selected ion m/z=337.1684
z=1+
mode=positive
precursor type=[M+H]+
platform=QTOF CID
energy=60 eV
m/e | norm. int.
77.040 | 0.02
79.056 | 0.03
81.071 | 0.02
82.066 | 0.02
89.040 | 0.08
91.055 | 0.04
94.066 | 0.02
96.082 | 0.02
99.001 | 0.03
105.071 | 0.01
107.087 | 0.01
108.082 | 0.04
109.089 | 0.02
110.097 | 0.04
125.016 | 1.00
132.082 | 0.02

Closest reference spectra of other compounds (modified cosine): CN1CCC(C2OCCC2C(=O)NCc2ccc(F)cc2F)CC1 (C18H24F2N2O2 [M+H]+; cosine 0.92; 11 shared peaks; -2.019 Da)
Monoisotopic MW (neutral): 336.1605
Molecular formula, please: C18H25ClN2O2
Formula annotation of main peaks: 125.016 C7H6Cl+, 110.097 C7H12N+, 89.040 C7H5+
2D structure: O1CCC(C(=O)NCc2ccccc2Cl)C1C1CCN(C)CC1
